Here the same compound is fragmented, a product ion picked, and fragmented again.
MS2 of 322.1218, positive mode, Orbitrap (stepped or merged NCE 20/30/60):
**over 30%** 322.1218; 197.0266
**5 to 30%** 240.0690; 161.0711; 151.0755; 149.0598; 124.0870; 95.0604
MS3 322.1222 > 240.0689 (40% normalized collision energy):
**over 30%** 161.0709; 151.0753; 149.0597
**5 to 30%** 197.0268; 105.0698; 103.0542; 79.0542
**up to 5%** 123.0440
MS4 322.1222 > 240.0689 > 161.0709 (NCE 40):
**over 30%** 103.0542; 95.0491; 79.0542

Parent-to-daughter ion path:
C15H20N3O3S+ -(C4H6N2)-> C11H14NO3S+
- In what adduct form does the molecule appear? [M+H]+
- Neutral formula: C15H19N3O3S
- Proposed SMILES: c1cc2c(cc1S(=O)(=O)N(C)Cc1cnn(C)c1)CC(C)O2
